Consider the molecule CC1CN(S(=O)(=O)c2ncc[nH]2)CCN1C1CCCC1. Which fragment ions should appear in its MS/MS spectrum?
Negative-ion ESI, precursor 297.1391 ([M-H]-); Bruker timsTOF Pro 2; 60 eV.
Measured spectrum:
129.984 ... 14, 82.018 ... 100, 81.033 ... 4, 66.023 ... 61, 65.014 ... 4
CCS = 170.8
